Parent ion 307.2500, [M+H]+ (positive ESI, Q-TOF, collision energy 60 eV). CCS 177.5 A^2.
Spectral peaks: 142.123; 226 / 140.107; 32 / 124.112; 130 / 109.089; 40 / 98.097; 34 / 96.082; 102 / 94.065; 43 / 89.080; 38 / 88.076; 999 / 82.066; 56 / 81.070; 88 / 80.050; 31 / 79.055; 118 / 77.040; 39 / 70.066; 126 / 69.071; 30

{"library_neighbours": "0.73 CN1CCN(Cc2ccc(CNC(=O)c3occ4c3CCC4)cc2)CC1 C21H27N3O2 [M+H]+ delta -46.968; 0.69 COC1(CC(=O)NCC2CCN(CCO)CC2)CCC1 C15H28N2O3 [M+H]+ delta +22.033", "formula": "C17H30N4O", "fragments": "142.123 C8H16NO+, 124.112 C8H14N+, 88.076 C4H10NO+, 79.055 C6H7+, 70.066 C4H8N+", "rdbe": "5", "smiles": "CC1CCCCC1OCCN1CCCC(Cn2cncn2)C1"}
